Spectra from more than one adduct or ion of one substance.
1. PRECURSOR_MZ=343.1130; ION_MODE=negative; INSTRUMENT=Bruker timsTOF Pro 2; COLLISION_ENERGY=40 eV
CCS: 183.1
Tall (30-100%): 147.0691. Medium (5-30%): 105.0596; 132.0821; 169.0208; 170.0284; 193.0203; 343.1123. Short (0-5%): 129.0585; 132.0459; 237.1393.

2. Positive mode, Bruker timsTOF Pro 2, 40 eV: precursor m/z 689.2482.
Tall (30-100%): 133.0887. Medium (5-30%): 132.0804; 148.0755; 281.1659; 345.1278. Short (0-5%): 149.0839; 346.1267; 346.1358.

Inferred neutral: 344.1203 from 343.1130 as [M-H]-; 344.1205 from 689.2482 as [2M+H]+
Identify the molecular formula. C18H20N2O3S. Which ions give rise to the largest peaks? from the [2M+H]+ precursor, 148.0755 C9H10NO+; 133.0887 C9H11N+; 132.0804 C9H10N+. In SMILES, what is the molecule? CC(=O)Nc1cc(S(=O)(=O)Nc2ccc3c(c2)CCC3)ccc1C. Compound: N-{5-[(2,3-dihydro-1H-inden-5-yl)sulfamoyl]-2-methylphenyl}acetamide.
